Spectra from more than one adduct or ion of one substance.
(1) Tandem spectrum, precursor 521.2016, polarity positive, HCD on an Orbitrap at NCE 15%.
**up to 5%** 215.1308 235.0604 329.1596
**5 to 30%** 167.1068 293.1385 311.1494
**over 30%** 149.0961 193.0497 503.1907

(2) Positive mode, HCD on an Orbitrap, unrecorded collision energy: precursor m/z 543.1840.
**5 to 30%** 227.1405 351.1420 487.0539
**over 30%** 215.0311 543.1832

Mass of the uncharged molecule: 520.1943 from 521.2016 as [M+H]+, 520.1948 from 543.1840 as [M+Na]+.
Q: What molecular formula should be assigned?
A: C26H32O11
Q: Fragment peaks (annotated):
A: from the [M+H]+ precursor, 503.1907 C26H31O10+; 311.1494 C16H23O6+; 193.0497 C10H9O4+; 167.1068 C10H15O2+; 149.0961 C10H13O+
Q: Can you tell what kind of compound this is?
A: Lipids and lipid-like molecules > Saccharolipids
Q: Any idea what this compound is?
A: cypellocarpin C
Q: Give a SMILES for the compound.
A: Cc1cc(=O)c2c(O)cc(OC3OC(COC(=O)C4=CCC(C(C)(C)O)CC4)C(O)C(O)C3O)cc2o1
